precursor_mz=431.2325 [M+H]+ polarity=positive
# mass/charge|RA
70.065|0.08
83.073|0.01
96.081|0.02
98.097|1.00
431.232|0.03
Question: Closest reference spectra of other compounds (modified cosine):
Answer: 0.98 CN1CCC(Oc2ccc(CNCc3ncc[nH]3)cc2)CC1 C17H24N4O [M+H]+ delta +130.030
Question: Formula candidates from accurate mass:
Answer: C19H31F5N2O3 (-0.6 ppm), C22H31ClN6O (+1.0 ppm), C19H37ClF2N2O2S (+4.6 ppm), C22H36ClFN2OS (+7.3 ppm), C18H26F4N8 (+8.3 ppm); 109 CHNOPSFCl formulas within 10 ppm
Question: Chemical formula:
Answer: C22H31ClN6O
Question: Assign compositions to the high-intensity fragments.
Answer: 98.097 C6H12N+; 70.065 C4H8N+
Question: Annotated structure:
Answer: Cc1cc(C)n(-c2ccc(Cl)c(C(=O)N(C)C3CCN(C4CCN(C)CC4)C3)n2)n1
Question: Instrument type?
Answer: Bruker timsTOF Pro 2
Question: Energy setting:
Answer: 40 eV
Question: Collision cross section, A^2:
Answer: 206.1
